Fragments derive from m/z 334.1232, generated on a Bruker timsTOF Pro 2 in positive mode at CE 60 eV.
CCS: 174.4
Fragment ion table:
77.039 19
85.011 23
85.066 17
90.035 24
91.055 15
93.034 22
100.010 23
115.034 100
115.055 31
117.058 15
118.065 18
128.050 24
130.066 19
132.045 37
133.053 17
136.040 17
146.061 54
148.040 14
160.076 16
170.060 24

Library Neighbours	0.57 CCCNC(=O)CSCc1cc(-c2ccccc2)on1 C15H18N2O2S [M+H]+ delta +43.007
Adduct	[M+H]+
Formula	C16H19N3O3S
Fragments	170.060 C11H8NO+, 146.061 C9H8NO+, 132.045 C8H6NO+, 128.050 C9H6N+, 115.055 C9H7+, 115.034 C4H7N2S+, 100.010 C3H4N2S+, 90.035 C6H4N+
Smiles	CCc1nnsc1C(=O)Nc1cccc(OCC2CCCO2)c1
Name	4-ethyl-N-{3-[(oxolan-2-yl)methoxy]phenyl}-1,2,3-thiadiazole-5-carboxamide
